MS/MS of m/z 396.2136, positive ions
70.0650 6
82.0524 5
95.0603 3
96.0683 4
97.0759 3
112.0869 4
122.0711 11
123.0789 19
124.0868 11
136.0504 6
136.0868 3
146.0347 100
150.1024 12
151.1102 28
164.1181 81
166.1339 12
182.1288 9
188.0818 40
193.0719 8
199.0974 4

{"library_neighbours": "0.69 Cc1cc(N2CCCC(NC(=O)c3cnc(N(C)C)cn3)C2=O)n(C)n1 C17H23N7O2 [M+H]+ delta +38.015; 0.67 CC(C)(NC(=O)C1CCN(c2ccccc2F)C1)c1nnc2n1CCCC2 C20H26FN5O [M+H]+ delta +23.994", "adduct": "[M+H]+", "formula": "C20H25N7O2", "fragments": "188.0818 C10H10N3O+, 166.1339 C9H16N3+, 164.1181 C9H14N3+, 151.1102 C8H13N3+, 150.1024 C8H12N3+, 146.0347 C7H4N3O+, 124.0868 C6H10N3+, 123.0789 C6H9N3+", "smiles": "Cc1cc(N2CCCC(NC(=O)c3cnc4c(cnn4C(C)C)c3)C2=O)n(C)n1", "instrument": "Orbitrap ID-X", "collision_energy": "60% (normalized)"}
